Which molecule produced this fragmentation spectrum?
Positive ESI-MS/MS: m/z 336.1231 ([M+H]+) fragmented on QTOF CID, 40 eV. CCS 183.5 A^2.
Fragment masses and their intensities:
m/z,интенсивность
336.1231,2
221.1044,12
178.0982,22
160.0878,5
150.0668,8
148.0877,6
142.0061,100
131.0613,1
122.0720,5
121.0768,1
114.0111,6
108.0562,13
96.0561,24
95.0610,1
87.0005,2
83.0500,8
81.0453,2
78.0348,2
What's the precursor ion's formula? C15H19ClN5O2+. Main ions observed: 178.0982 C9H12N3O+; 150.0668 C7H8N3O+; 148.0877 C8H10N3+; 142.0061 C6H5ClNO+; 114.0111 C5H5ClN+; 108.0562 C5H6N3+; 96.0561 C4H6N3+; 83.0500 C5H7O+. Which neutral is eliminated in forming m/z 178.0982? C6H7ClN2O. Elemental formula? C15H18ClN5O2. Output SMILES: Cn1cc(Cl)cc1C(=O)NC1CCOCC1Nc1ccncn1. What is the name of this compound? 4-chloro-1-methyl-N-[(3S,4S)-3-[(pyrimidin-4-yl)amino]oxan-4-yl]-1H-pyrrole-2-carboxamide.
